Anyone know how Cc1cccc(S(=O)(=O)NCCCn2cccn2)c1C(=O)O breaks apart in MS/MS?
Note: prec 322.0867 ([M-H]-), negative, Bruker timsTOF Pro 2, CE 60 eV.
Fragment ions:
Abundant at m/z 67.030, 106.066.
Less abundant at m/z 63.962, 78.973, 79.980, 107.049, 155.017, 170.028.
Low abundance at m/z 64.970, 91.055.
Ion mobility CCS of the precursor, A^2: 167.3
